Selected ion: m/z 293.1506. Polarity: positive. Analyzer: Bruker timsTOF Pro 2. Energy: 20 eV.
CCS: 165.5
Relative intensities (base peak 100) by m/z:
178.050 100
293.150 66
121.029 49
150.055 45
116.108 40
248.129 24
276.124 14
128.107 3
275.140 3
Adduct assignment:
[M+H]+
Q: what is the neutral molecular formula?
C15H20N2O4
Report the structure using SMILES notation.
CC1COCCN(C(=O)c2ccccc2OCC(N)=O)C1
What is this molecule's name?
2-[2-(6-methyl-1,4-oxazepane-4-carbonyl)phenoxy]acetamide
